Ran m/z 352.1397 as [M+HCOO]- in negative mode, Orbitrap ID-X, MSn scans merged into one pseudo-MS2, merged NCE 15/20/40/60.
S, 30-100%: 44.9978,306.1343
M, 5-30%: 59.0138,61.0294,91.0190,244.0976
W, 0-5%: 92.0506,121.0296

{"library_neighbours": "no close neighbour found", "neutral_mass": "307.1420", "formula": "C16H21NO5", "precursor_ion": "C17H22NO7-", "fragments": "306.1343 C16H20NO5-; 244.0976 C14H14NO3-; 44.9978 CHO2-", "neutral_losses": "CH2O2 (formic acid from the adduct) to 306.1343", "smiles": "O=C(NCC1(OCCO)CCCC1)c1ccc2c(c1)OCO2"}
